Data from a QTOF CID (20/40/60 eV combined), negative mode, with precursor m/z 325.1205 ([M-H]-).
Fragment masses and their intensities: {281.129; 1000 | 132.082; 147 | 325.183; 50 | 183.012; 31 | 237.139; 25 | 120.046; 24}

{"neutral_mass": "326.1267", "precursor_ion": "C18H17N2O4-", "fragments": "281.129 C17H17N2O2-, 132.082 C9H10N-", "neutral_losses": "CO2 (carbon dioxide) to 281.129", "formula": "C18H18N2O4", "rdbe": "11", "groups": "carboxylic acid; amide; pyridine; furan", "smiles": "Cc1nc(C2CC2)ccc1C(=O)N1CCc2occc2C1C(=O)O"}
